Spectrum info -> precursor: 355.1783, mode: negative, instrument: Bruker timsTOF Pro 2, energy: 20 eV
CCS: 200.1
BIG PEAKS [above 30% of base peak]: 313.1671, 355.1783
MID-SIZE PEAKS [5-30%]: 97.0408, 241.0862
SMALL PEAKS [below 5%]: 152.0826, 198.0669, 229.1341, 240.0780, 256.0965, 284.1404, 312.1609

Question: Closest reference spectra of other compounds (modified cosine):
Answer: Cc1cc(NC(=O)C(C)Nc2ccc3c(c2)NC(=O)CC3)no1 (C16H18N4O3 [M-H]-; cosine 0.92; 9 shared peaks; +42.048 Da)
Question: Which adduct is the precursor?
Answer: [M-H]-
Question: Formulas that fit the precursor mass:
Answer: C19H24N4O3 (+2.1 ppm), C19H32O2S2 (+3.4 ppm), C19H27ClF2N2 (+7.0 ppm); 49 CHNOPSFCl formulas within 10 ppm
Question: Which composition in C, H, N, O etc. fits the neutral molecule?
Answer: C19H24N4O3
Question: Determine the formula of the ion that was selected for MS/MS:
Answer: C19H23N4O3-
Question: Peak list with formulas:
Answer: 313.1671 C17H21N4O2-; 240.0780 C13H10N3O2-; 97.0408 C4H5N2O-
Question: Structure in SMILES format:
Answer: CCCCC(Nc1ccc2c(c1)NC(=O)CC2)C(=O)Nc1cc(C)on1
